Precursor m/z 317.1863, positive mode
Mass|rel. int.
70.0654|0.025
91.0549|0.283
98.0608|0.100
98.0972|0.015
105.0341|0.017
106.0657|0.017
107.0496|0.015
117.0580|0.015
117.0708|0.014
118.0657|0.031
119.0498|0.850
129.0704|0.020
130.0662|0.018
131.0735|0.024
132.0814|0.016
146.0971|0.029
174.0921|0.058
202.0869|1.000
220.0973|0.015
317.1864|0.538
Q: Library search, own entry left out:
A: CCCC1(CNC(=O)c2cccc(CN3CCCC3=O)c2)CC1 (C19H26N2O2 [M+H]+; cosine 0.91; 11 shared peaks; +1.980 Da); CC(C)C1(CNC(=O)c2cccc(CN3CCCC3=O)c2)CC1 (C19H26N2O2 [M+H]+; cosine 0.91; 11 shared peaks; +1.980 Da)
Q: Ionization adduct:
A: [M+H]+
Q: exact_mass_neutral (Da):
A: 316.1787
Q: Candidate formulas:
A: C18H24N2O3 (+1.0 ppm), C11H24N8OS (-1.1 ppm), C16H21FN6 (-6.8 ppm); 24 CHNOPSFCl formulas within 10 ppm
Q: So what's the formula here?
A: C18H24N2O3
Q: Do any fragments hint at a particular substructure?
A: 91.0549 = benzyl/tropylium; 70.0654 = pyrrolinium (proline/pyrrolidine immonium)
Q: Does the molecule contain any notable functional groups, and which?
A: amide, lactam, benzene ring
Q: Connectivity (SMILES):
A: c1cc(CN2CCCC2=O)cc(C(=O)N2CCCOC(C)C2)c1
Q: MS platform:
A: Bruker timsTOF Pro 2
Q: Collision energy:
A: 20/40/60 eV combined
Q: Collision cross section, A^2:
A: 174.6
